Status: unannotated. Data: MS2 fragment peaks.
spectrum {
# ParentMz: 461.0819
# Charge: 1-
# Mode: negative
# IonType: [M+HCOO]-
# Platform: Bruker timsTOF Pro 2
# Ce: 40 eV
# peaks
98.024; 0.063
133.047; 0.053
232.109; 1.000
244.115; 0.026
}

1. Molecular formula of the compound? C19H21BrN4O2
2. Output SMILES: c1(N2CC(C(=O)NC3CCCc4c3cnn4C)CC2=O)ccccc1Br
